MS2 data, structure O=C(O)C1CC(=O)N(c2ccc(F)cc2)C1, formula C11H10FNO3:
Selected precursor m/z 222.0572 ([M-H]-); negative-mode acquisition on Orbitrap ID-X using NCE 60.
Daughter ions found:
110.0407/100 = C6H5FN-
67.0185/26 = C4H3O-
41.9981/23 = CNO-
99.0084/20 = C4H3O3-
55.0185/16 = C3H3O-
